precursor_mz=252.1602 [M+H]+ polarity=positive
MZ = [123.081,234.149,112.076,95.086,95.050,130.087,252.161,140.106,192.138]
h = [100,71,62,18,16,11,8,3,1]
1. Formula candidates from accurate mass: C14H21NO3 (+3.1 ppm), C12H23F2NS (+4.0 ppm), C8H22N5O2P (+7.2 ppm), C7H18FN7O2 (+9.2 ppm); 8 CHNOPSFCl formulas within 10 ppm
2. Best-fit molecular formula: C14H21NO3
3. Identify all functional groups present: carboxylic acid; amide
4. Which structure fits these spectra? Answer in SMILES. O=C(CC1=CCCCC1)NC1CCCC1C(=O)O
5. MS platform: Bruker timsTOF Pro 2
6. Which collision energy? 20 eV
